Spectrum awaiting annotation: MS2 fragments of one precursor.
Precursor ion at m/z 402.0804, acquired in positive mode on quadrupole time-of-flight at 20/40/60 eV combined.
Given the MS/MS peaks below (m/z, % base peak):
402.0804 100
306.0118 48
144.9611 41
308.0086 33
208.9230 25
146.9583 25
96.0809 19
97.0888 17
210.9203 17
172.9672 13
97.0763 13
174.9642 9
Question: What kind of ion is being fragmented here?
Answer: [M+H]+
Question: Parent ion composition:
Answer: C17H22Cl2N3O2S+
Question: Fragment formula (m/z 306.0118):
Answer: C12H14Cl2NO2S+
Question: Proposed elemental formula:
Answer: C17H21Cl2N3O2S
Question: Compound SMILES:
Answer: Cc1cc(C)n(CC2CCN(S(=O)(=O)c3cc(Cl)ccc3Cl)CC2)n1
